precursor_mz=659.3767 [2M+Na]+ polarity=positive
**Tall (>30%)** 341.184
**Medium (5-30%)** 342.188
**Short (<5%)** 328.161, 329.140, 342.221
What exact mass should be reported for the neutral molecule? 318.1943
From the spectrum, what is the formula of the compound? C18H26N2O3
Major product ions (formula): 341.184 C18H26N2NaO3+
Double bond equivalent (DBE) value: 7
Which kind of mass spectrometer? Bruker timsTOF Pro 2
Which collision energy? 20 eV
Collision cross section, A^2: 252.2
